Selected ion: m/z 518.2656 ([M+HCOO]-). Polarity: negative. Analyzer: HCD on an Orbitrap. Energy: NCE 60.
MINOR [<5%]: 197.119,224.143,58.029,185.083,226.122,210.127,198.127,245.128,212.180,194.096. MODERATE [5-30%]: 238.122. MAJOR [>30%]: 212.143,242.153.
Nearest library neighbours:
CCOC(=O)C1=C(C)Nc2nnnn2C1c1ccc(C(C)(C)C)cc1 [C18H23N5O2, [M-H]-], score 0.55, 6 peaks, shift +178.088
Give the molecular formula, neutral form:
C29H35N3O3
Candidate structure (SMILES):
CCc1cccc2c3c([nH]c12)C(CC)(CC(=O)NCC1CC(=O)N(Cc2ccccc2)C1)OCC3
